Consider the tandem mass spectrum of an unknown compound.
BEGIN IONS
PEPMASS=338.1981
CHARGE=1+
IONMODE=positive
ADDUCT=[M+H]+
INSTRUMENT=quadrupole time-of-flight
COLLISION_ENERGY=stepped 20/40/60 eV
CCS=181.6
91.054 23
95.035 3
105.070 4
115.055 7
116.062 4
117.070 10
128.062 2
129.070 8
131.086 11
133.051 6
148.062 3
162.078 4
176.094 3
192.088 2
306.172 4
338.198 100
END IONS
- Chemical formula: C19H23N5O
- Which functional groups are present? methoxy; aniline nitrogen; benzene ring; pyrimidine
- Name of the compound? 1-[5-(methoxymethyl)-[1,2,4]triazolo[1,5-a]pyrimidin-7-yl]-4-phenylazepane
- Report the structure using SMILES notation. COCc1cc(N2CCCC(c3ccccc3)CC2)n2ncnc2n1
